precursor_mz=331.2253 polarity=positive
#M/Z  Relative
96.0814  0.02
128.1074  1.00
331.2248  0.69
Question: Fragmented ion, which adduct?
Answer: [M+H]+
Question: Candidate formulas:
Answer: C14H27FN6O2 (+0.2 ppm), C17H26N6O (+3.7 ppm), C21H30O3 (-4.5 ppm), C14H30N6OS (-6.5 ppm), C19H35ClS (+9.8 ppm); 17 CHNOPSFCl formulas within 10 ppm
Question: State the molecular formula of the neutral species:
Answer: C17H26N6O
Question: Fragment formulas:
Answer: 128.1074 C7H14NO+
Question: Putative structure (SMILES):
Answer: COC1CC(CN(C)Cc2cn(Cc3cccnc3)nn2)N(C)C1
Question: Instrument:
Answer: Bruker timsTOF Pro 2
Question: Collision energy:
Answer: 20 eV
Question: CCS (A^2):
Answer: 178.1
